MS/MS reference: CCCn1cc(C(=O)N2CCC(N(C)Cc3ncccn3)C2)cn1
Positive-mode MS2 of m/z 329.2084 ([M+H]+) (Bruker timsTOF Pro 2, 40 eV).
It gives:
TALL (over 30%) at m/z 95.0241, 137.0715.
MEDIUM (5 to 30%) at m/z 206.1297.
SHORT (up to 5%) at m/z 81.0450, 96.0447, 124.0879.
CCS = 179.4
